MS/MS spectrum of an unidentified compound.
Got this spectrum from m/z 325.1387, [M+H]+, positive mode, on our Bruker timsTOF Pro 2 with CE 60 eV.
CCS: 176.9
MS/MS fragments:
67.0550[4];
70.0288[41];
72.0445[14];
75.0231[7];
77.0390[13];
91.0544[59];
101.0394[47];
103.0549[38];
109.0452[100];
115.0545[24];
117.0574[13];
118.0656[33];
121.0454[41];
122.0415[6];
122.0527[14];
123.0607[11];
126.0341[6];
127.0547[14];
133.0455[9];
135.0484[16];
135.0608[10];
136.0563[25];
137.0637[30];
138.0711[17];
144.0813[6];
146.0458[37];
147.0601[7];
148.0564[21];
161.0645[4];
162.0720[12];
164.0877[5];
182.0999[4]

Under [M+H]+, neutral M equals 325.1387 - 1.0073 = 324.1314 Da.
Formula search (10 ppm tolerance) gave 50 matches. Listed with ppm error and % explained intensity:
C14H15F3N6 +1.2 ppm, 99%
C16H21FN2O2S +2.0 ppm, 100%
C9H18F2N8OS +6.8 ppm, 90%
Formula C16H21FN2O2S matches the most product ion signal (+2.0 ppm, 7 rings plus double bonds).
Explained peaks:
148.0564 C9H7FN+, loss of C7H15NO2S
138.0711 C8H9FN+, loss of C8H13NO2S
136.0563 C8H7FN+, loss of C8H15NO2S
121.0454 C8H6F+, loss of C8H16N2O2S
118.0656 C8H8N+, loss of C8H14FNO2S
115.0545 C9H7+, loss of C7H15FN2O2S
109.0452 C7H6F+, loss of C9H16N2O2S; fluorobenzyl
91.0544 C7H7+, loss of C9H15FN2O2S; benzyl/tropylium
70.0288 C3H4NO+, loss of C13H18FNOS
With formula C16H21FN2O2S, the structure that explains the spectrum is O=C(NC1CCSCC1)N1CCOC(c2ccccc2F)C1.
